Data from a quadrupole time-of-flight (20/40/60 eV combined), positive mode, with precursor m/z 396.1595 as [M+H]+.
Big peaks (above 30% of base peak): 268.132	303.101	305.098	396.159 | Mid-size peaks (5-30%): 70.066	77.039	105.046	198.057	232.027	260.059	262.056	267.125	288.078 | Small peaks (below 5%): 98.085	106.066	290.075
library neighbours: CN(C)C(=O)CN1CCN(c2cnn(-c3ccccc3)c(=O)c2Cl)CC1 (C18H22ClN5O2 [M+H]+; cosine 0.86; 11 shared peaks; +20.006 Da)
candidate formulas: C21H22ClN5O (+2.4 ppm), C10H21F4N7O5 (-4.6 ppm), C22H17N7O (+7.0 ppm), C15H26ClF4NO4 (+9.0 ppm), C27H19F2N (+9.3 ppm); 113 CHNOPSFCl formulas within 10 ppm
formula: C21H22ClN5O
diagnostic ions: 77.039 = phenyl
smiles: O=c1c(Cl)c(N2CCN(CCc3ccccn3)CC2)cnn1-c1ccccc1
